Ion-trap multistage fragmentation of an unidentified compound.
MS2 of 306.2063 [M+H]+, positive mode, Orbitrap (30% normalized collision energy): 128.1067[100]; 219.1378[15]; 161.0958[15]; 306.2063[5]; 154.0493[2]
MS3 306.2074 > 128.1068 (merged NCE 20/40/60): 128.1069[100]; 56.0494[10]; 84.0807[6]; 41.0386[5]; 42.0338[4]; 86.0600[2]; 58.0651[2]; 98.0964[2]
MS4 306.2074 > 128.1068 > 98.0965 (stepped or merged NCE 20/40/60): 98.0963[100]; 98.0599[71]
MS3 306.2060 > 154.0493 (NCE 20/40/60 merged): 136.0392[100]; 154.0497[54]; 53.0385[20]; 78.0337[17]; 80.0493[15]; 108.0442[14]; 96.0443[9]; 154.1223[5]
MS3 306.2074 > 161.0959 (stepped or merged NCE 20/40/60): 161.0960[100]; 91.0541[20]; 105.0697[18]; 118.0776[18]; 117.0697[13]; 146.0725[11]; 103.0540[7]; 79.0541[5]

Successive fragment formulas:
C18H28NO3+ -(C11H14O2)-> C7H14NO+ -(CH2O)-> C6H12N+
C18H28NO3+ -(C11H20)-> C7H8NO3+
C18H28NO3+ -(C7H15NO2)-> C11H13O+
1. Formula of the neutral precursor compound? C18H27NO3
2. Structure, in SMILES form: CC(CN1CCOCC1)OC(=O)c1ccc(C(C)(C)C)cc1
